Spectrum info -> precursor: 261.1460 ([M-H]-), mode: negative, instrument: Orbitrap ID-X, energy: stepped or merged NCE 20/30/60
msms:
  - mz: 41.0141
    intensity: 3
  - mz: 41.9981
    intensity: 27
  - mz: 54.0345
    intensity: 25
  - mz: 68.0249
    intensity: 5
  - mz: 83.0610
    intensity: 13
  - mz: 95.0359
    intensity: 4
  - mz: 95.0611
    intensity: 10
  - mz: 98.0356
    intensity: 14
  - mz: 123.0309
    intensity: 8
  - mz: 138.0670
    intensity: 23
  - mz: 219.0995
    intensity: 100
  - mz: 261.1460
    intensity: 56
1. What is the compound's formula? C12H18N6O
2. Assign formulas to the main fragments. 219.0995 C9H11N6O-; 138.0670 C6H8N3O-; 41.9981 CNO-
3. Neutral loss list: C3H6 (propene) to 219.0995
4. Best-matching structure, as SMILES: Cc1cc(C(=O)NCc2nncn2C(C)C)n(C)n1
